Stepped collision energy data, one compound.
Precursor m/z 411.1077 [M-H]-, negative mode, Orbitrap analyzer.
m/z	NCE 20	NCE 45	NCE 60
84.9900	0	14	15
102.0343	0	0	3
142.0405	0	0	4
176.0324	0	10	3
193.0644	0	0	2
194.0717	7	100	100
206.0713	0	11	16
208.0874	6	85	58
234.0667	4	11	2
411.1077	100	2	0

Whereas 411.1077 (C21H14F3N4O2-) is the most intense fragment under gentle conditions, 194.0717 (C12H8N3-) prevails under harsh ones.
Q: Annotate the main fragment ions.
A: 234.0667 C14H8N3O-, 208.0874 C13H10N3-, 206.0713 C13H8N3-, 194.0717 C12H8N3-, 84.9900 CF3O-
Q: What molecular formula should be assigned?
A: C21H15F3N4O2
Q: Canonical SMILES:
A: c12ccccc1nc(-c1ccccn1)n2CC(=O)Nc1ccc(OC(F)(F)F)cc1
